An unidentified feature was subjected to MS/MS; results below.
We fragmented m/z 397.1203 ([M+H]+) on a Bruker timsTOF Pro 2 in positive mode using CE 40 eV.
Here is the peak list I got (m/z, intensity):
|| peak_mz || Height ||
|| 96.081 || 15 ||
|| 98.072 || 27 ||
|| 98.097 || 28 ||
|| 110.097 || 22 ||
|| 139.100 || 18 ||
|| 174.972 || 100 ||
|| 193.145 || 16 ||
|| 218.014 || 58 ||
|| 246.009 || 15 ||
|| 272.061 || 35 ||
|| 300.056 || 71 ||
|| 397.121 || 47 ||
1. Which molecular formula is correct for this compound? C18H22Cl2N4O2
2. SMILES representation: c1(C)nc(C)n(CC2CCCN(C(=O)COc3cc(Cl)cc(Cl)c3)C2)n1
